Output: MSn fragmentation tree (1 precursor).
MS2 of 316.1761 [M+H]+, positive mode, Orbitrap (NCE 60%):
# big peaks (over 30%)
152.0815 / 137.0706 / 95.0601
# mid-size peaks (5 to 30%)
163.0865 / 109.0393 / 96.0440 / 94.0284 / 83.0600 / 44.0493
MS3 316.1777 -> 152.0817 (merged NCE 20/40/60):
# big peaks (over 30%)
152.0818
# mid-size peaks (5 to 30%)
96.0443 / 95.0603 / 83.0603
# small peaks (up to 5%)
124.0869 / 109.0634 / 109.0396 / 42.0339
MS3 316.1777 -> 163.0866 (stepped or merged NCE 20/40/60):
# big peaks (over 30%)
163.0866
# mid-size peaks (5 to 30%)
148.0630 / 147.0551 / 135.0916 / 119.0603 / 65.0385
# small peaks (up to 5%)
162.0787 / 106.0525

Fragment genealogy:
C16H22N5O2+ -(C9H12N2O)-> C7H10N3O+
C16H22N5O2+ -(C7H11N3O)-> C9H11N2O+
Question: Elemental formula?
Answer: C16H21N5O2
Question: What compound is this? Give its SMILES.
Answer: CCOc1cccc(N2CCN(c3nccc(OC)n3)CC2)n1
